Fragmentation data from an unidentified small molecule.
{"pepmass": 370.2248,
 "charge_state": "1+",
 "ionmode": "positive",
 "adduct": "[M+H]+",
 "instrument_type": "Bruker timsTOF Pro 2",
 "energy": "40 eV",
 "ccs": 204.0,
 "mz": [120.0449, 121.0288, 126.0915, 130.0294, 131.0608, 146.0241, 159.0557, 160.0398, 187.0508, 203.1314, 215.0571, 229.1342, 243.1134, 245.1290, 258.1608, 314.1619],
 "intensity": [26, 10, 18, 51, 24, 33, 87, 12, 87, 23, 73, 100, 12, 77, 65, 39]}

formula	C20H27N5O2
groups	amide, benzene ring, piperidine
smiles	CC1CCCCN1C(=O)c1ccc(NC(=O)c2cn(C(C)(C)C)nn2)cc1
